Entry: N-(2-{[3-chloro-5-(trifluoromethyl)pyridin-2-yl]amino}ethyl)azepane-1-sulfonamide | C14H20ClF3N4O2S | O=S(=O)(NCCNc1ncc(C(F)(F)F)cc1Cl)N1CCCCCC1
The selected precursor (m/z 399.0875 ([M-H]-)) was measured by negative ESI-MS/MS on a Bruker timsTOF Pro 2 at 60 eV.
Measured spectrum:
strong (>30%): 64.970 [HO2S-] 159.017 [C6H2F3N2-] 174.988 [C6H2ClF2N2-] 177.070 [C6H13N2O2S-] 194.995 [C6H3ClF3N2-]
medium (5-30%): 63.962 [O2S-] 78.972 112.001 139.011 [C6HF2N2-]
weak (<5%): 77.967 [NO2S-] 78.975 94.991 139.015 146.022
